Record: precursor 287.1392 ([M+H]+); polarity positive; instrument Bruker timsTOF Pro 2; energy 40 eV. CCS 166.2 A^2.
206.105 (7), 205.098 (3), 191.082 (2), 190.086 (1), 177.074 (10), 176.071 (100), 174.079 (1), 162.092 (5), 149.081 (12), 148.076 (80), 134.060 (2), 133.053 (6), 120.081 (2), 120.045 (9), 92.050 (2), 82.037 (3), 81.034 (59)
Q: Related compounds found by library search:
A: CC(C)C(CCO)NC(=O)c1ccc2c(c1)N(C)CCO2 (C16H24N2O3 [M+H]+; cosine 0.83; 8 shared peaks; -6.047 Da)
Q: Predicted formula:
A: C16H18N2O3
Q: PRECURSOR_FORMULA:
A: C16H19N2O3+
Q: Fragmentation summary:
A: 176.071 C10H10NO2+, 148.076 C9H10NO+, 81.034 C5H5O+
Q: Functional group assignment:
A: amide; aniline nitrogen; benzene ring; furan
Q: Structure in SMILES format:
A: c1ccc(CN(C)C(=O)c2ccc3c(c2)N(C)CCO3)o1
